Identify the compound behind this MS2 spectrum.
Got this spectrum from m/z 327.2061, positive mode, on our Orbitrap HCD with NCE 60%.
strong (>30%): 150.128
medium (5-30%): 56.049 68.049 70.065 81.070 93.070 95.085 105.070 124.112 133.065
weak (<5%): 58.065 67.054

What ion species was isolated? [M+H]+. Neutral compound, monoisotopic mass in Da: 326.1994. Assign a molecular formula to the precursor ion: C20H27N2O2+. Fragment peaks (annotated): 150.128 C10H16N+; 133.065 C9H9O+; 124.112 C8H14N+. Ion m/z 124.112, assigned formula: C8H14N+. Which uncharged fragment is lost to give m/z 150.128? C10H11NO2. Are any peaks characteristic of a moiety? 70.065 = pyrrolinium (proline/pyrrolidine immonium). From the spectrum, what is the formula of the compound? C20H26N2O2. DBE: 9. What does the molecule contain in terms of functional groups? amide, tertiary amine, benzene ring, pyrrolidine. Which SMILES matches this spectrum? O=C(C1CCc2ccccc2O1)N1CC(N2CC3CCCC3C2)C1.
